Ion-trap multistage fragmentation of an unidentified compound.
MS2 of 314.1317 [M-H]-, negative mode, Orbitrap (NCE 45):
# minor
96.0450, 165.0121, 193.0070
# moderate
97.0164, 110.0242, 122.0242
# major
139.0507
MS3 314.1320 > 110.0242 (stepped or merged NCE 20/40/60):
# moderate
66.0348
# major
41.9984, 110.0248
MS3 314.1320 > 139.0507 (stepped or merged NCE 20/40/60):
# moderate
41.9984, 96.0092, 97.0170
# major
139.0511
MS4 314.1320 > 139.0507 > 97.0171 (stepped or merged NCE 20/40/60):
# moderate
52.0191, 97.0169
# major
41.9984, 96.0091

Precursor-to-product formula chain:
C14H18F2N3O3- -(C9H14F2N2O)-> C5H4NO2-
C14H18F2N3O3- -(C8H11F2NO)-> C6H7N2O2- -(C2H4N)-> C4H3NO2-
formula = C14H19F2N3O3
smiles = FC1(F)CCCCC1CNC(=O)N1CC2C(=O)NC(=O)C2C1
